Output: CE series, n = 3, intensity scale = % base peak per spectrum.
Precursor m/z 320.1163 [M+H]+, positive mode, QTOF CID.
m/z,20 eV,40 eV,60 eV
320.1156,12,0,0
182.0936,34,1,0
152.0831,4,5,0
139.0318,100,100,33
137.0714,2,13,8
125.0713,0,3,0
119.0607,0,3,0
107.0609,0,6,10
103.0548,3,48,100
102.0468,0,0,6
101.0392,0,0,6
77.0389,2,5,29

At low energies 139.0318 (C8H8Cl+) dominates the spectrum; 103.0548 (C8H7+) does so at high energies.
1. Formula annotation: C16H18ClN3O2
2. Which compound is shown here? N-[1-(4-chlorophenyl)ethyl]-2-{2H,4H,6H,7H-pyrano[4,3-c]pyrazol-2-yl}acetamide
3. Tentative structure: CC(NC(=O)Cn1cc2c(n1)CCOC2)c1ccc(Cl)cc1
